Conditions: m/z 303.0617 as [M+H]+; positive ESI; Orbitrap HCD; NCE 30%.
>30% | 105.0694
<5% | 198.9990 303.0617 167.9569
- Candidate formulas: C15H14N2OS2 (-1.1 ppm), C17H9F3O2 (-3.4 ppm), C9H11ClF4N4O (-4.4 ppm); 34 CHNOPSFCl formulas within 5 ppm
- Molecular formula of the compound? C15H14N2OS2
- Calculated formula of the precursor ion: C15H15N2OS2+
- Proposed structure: C(CSc1nc2ccsc2c(=O)n1C)c1ccccc1
